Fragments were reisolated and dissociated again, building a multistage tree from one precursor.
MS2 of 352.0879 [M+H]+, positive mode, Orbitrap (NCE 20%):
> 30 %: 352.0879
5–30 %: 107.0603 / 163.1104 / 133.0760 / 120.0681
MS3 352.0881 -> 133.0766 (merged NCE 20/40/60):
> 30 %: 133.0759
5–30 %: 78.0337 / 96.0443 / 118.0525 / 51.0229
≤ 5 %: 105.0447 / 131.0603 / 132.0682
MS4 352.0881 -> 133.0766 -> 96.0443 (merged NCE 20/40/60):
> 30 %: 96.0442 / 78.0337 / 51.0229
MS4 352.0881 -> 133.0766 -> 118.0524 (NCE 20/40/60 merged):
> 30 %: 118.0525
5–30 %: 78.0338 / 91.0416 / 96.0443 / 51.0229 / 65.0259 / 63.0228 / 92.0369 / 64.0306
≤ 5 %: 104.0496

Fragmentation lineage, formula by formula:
C16H19ClN3O2S+ -(C8H10ClNO2S)-> C8H9N2+ -(CH3)-> C7H6N2+
Composition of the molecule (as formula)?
C16H18ClN3O2S
Propose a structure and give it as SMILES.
Cc1c(Cl)cccc1S(=O)(=O)N(C)C1CN(c2ccccn2)C1
Any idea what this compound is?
3-chloro-N,2-dimethyl-N-[1-(pyridin-2-yl)azetidin-3-yl]benzene-1-sulfonamide
